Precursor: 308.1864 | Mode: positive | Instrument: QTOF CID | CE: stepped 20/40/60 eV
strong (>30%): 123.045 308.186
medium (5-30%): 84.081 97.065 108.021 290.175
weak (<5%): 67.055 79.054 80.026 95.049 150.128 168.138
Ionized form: [M+H]+
Composition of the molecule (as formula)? C17H25NO4
Q: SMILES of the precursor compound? CCc1occc1C(=O)N1CC(C)(C)OC2(CCCOC2)C1
Which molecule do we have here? 4-(2-ethylfuran-3-carbonyl)-2,2-dimethyl-1,8-dioxa-4-azaspiro[5.5]undecane
